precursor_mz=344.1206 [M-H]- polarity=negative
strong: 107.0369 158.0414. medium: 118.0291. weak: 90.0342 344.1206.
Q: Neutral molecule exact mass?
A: 345.1289
Q: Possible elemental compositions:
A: C10H25Cl2N7S (+2.8 ppm), C18H17F2N3O2 (-2.9 ppm), C9H19F3N7O2P (-3.2 ppm); 36 CHNOPSFCl formulas within 5 ppm
Q: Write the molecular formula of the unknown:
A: C18H17F2N3O2
Q: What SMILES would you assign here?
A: CCn1cc(NC(=O)Nc2ccc(OC(F)F)cc2)c2ccccc21
Q: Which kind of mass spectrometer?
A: Orbitrap ID-X
Q: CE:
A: stepped or merged NCE 15/20/60
